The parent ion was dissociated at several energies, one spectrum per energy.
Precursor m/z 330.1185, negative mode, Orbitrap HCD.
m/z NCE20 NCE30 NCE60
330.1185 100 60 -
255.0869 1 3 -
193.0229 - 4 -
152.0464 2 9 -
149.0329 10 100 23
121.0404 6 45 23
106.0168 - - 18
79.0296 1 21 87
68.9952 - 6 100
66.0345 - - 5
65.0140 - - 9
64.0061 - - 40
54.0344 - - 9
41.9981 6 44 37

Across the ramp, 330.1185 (C13H15F3N5O2-) is the base peak at the low end and 68.9952 (CF3-) at the high end.
adduct	[M-H]-
fragments	149.0329 C5H4F3N2-, 121.0404 C6H5N2O-, 79.0296 C4H3N2-, 68.9952 CF3-, 64.0061 C3N2-, 41.9981 CNO-
formula	C13H16F3N5O2
smiles	COC(C(=O)NCc1cc(C(F)(F)F)nn1C)c1cnn(C)c1
